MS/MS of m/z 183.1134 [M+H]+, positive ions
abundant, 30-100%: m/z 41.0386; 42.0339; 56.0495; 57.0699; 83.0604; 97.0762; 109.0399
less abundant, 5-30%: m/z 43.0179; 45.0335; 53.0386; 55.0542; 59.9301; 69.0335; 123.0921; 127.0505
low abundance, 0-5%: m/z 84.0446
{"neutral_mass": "182.1055", "formula": "C9H14N2O2", "fragments": "83.0604 C4H7N2+; 57.0699 C4H9+; 41.0386 C3H5+", "rdbe": "4", "smiles": "Cc1c(C(=O)O)cnn1CC(C)C", "instrument": "Orbitrap ID-X", "collision_energy": "NCE 60%"}
